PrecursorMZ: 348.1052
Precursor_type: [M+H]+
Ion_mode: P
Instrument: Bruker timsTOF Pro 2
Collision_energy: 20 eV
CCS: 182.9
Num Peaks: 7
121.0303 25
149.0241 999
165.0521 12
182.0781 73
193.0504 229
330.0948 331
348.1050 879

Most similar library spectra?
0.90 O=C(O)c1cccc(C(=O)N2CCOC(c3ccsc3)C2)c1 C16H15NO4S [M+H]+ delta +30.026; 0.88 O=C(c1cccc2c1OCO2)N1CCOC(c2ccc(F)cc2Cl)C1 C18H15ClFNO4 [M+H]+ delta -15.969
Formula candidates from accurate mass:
C18H15F2NO4 (+2.9 ppm), C11H18N5O6P (-4.5 ppm), C21H14FNO3 (+6.2 ppm), C13H24ClF2NOS2 (+6.7 ppm), C18H21NO2S2 (-9.9 ppm); 86 CHNOPSFCl formulas within 10 ppm
Molecular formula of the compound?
C18H15F2NO4
Write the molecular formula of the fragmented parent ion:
C18H16F2NO4+
Peak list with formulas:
330.0948 C18H14F2NO3+; 193.0504 C10H9O4+; 182.0781 C10H10F2N+
How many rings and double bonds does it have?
11
Give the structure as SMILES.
O=C(O)c1cccc(C(=O)N2CCOC(c3ccc(F)c(F)c3)C2)c1
